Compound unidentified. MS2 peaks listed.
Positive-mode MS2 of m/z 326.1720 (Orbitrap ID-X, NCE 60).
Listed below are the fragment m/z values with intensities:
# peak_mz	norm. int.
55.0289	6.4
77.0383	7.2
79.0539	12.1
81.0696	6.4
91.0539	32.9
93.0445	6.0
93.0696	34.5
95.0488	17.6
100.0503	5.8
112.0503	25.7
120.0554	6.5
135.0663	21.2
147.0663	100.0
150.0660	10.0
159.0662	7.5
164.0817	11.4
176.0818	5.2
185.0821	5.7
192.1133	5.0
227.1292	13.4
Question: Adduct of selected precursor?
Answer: [M+H]+
Question: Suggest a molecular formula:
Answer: C16H19N7O
Question: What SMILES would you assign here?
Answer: Cn1c(C2C(C3CC3)CCN2c2ncnn3cccc23)n[nH]c1=O
